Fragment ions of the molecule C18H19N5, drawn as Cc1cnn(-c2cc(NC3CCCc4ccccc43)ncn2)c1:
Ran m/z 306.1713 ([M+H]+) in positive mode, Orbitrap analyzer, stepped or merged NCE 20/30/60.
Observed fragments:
>30% at m/z 176.0930 [C8H10N5+] 131.0853 [C10H11+].
5-30% at m/z 306.1712 [C18H20N5+] 91.0539 [C7H7+] 83.0600 [C4H7N2+].
<5% at m/z 129.0696 [C10H9+] 94.0648 132.0554 [C7H6N3+] 121.0757 149.0821 67.0287 [C3H3N2+] 133.0633 [C7H7N3+].
